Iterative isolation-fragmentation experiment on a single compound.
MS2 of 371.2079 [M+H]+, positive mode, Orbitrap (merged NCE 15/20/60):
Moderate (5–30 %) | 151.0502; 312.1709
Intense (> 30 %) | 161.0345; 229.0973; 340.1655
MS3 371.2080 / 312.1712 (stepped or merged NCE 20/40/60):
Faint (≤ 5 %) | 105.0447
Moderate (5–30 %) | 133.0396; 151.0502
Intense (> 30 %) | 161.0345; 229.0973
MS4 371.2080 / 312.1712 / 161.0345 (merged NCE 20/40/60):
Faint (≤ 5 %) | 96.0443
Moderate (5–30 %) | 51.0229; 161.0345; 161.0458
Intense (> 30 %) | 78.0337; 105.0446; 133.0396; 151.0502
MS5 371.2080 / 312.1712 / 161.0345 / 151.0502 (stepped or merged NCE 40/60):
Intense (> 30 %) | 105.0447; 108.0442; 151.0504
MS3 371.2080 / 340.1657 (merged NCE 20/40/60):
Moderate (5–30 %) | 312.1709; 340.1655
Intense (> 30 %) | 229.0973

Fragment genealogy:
C20H27N4O3+, minus C2H5NO gives C18H22N3O2+, minus C10H17N gives C8H5N2O2+
C20H27N4O3+, minus CH5N gives C19H22N3O3+
Q: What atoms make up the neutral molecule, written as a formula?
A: C20H26N4O3
Q: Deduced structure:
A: CNC(=O)C1CCCCN1C(=O)c1ccc2c(c1)[nH]c(=O)n2C1CCCC1
